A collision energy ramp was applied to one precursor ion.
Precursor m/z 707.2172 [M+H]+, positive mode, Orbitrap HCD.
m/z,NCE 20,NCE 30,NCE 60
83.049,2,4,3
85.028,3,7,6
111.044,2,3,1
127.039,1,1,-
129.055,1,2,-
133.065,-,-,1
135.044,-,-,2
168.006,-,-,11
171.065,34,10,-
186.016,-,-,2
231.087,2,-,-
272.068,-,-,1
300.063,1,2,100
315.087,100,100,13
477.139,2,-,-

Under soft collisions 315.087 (C17H15O6+) leads; under hard collisions 300.063 (C16H12O6+) leads.
1. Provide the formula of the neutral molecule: C33H38O17
2. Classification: Flavonoid glycosides
3. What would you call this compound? Isolinariinn C
4. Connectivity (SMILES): COc1ccc(-c2cc(=O)c3c(O)c(OC)c(OC4OC(COC5OC(C)C(O)C(OC(C)=O)C5OC(C)=O)C(O)C(O)C4O)cc3o2)cc1
